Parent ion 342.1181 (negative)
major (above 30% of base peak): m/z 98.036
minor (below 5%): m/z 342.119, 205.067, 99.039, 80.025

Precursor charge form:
[M-H]-
From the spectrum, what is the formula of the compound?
C17H15F2N5O
Structure, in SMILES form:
O=C(Cn1cnnn1)NC(Cc1cccc(F)c1)c1cccc(F)c1
Identity:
N-[1,2-bis(3-fluorophenyl)ethyl]-2-(1H-1,2,3,4-tetrazol-1-yl)acetamide
Which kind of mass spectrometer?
Bruker timsTOF Pro 2
Which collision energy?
20 eV
CCS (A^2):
178.4
